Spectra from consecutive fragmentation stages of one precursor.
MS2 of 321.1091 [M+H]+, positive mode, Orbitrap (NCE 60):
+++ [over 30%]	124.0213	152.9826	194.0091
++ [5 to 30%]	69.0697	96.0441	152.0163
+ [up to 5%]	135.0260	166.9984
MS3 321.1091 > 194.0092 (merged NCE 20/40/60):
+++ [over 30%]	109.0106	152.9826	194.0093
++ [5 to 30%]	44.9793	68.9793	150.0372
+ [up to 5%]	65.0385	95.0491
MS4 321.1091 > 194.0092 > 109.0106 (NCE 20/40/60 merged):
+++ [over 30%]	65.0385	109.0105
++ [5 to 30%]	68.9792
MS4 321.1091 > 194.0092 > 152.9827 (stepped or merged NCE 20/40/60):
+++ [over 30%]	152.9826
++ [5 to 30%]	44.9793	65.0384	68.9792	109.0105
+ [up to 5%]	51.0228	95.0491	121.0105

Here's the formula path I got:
C16H21N2OS2+ -(C7H13NO)-> C9H8NS2+ -(C3H3NS)-> C6H5S+
C16H21N2OS2+ -(C7H13NO)-> C9H8NS2+ -(C2H3N)-> C7H5S2+
Neutral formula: C16H20N2OS2. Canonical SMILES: Cc1nc(-c2cccs2)c(CCC(=O)NC2CCCC2)s1.
